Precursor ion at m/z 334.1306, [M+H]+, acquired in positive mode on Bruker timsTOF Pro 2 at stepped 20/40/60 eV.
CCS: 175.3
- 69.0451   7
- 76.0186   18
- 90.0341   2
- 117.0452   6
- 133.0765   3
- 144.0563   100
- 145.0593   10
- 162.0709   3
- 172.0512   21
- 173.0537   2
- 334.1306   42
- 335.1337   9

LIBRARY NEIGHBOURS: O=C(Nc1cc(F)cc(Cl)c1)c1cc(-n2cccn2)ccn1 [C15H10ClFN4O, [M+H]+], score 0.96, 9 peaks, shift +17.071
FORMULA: C18H15N5O2
FRAGMENTS: 172.0512 C9H6N3O+, 144.0563 C8H6N3+, 133.0765 C8H9N2+, 117.0452 C7H5N2+, 76.0186 C5H2N+, 69.0451 C3H5N2+
RDBE: 14
SMILES: CN1C(=O)CN(C(=O)c2cc(-n3cccn3)ccn2)c2ccccc21
